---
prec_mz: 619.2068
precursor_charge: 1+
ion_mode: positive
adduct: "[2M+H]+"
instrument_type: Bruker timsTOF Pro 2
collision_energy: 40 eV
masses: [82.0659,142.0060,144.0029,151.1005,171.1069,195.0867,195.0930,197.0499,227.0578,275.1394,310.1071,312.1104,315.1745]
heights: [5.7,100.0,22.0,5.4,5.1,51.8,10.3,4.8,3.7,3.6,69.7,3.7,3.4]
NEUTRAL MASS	309.0993
FORMULA	C13H16ClN5O2
FRAGMENTS	227.0578 C10H12ClN2O2+, 142.0060 C6H5ClNO+, 82.0659 C5H8N+
GROUPS	amide, alcohol, pyrrolidine, aryl chloride
SMILES	Cn1cc(Cl)cc1C(=O)N1CCC(O)(Cn2ccnn2)C1
